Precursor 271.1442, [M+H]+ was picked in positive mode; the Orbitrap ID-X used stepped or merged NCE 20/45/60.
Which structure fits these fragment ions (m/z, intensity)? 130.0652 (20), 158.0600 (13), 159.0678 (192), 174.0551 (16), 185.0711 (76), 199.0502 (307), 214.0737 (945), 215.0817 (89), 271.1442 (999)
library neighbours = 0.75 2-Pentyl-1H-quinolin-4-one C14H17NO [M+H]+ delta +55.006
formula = C16H18N2O2
fragments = 215.0817 C12H11N2O2+, 214.0737 C12H10N2O2+, 199.0502 C11H7N2O2+, 185.0711 C11H9N2O+, 159.0678 C10H9NO+
class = Organoheterocyclic compounds > Quinolines and derivatives > Pyrroloquinolines
np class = Alkaloids > Anthranilic acid alkaloids
smiles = C(C)(CC)C1NC(=O)c2c1n(C)c1ccccc1c2=O
name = Quinolactacin A
reported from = Penicillium citrinum, Penicillium spathulatum
